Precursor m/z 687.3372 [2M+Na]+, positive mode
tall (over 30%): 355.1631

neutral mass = 332.1736
formula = C18H24N2O4
instrument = Bruker timsTOF Pro 2
collision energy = 60 eV
ccs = 257.6
